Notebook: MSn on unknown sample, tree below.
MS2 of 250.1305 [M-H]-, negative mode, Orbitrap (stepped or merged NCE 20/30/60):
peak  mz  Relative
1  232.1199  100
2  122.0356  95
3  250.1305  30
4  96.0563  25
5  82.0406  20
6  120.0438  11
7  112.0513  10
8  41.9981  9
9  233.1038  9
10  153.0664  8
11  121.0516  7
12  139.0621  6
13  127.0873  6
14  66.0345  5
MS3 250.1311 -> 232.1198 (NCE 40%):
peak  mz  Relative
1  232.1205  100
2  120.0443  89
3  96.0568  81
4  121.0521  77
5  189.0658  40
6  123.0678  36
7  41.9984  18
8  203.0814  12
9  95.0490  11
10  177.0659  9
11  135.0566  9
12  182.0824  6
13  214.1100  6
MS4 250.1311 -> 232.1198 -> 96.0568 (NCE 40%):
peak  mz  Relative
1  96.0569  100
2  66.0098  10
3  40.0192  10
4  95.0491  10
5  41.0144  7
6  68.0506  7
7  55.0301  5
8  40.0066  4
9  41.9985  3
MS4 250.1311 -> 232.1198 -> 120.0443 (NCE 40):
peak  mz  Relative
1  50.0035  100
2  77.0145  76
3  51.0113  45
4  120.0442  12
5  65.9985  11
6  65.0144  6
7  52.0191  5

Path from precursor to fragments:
C11H16N5O2- -(H2O)-> C11H14N5O- -(C7H8N2O)-> C4H6N3-
C11H16N5O2- -(H2O)-> C11H14N5O- -(C6H10NO)-> C5H4N4-
Question: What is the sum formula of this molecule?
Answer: C11H17N5O2
Question: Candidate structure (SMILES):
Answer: C1CCN(C(=O)Cc2n[nH]c(C)n2)C(C(N)=O)C1
